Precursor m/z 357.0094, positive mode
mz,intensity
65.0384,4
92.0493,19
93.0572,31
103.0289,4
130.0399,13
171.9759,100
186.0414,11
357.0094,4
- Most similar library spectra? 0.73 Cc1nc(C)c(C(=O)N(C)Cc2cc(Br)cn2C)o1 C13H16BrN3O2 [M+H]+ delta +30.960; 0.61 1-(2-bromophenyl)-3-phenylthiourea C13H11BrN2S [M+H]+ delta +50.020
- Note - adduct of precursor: [M+H]+
- What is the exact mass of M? 356.0021
- Formula: C14H9BrN6O
- Can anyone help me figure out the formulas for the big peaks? 186.0414 C8H4N5O+, 171.9759 C6H7BrN+, 103.0289 C6H3N2+, 93.0572 C6H7N+, 92.0493 C6H6N+
- What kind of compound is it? Benzene and substituted derivatives / N-phenylureas
- Contained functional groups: nitrile; urea; benzene ring; aryl bromide
- Annotation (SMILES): N#Cc1ccc(NC(=O)Nc2ccccc2Br)c2n[nH]nc12
- Which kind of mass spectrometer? Orbitrap ID-X
- Which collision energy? merged NCE 20/30/60
